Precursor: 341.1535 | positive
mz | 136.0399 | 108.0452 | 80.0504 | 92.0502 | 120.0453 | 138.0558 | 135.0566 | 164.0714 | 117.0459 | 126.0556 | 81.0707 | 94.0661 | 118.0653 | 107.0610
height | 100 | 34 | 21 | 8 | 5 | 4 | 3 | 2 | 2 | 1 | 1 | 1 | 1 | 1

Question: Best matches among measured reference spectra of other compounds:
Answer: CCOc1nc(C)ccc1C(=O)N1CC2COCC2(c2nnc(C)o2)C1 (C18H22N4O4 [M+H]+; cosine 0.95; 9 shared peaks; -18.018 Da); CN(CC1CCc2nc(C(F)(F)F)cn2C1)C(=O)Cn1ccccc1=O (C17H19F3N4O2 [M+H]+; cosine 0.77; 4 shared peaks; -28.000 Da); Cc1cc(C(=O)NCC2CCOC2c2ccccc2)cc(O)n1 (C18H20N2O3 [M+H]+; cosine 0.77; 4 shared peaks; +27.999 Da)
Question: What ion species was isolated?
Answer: [M+H]+
Question: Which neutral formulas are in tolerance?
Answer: C16H22ClFN4O (-1.2 ppm), C16H24N2O4S (+1.6 ppm), C15H26ClFO5 (+2.8 ppm), C14H26FO6P (+3.3 ppm); 58 CHNOPSFCl formulas within 10 ppm
Question: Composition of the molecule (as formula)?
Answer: C16H24N2O4S
Question: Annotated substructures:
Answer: amide, sulfone, pyridine
Question: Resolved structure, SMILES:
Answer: CCOc1nc(C)ccc1C(=O)NC1CCCCC1S(C)(=O)=O
Question: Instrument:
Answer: Bruker timsTOF Pro 2
Question: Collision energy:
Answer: 60 eV
Question: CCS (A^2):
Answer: 177.7
